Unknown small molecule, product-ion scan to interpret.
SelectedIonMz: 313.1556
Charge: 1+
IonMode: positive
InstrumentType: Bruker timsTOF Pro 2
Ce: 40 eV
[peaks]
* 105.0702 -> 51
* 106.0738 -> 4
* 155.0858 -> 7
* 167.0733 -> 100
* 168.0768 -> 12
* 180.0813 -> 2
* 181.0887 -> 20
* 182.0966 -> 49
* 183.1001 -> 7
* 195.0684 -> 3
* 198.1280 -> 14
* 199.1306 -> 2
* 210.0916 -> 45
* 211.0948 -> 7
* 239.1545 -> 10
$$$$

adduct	[M+H]+
formula	C18H20N2O3
smiles	Cc1ccccc1CC(C)N(C)C(=O)c1ccnc(C(=O)O)c1
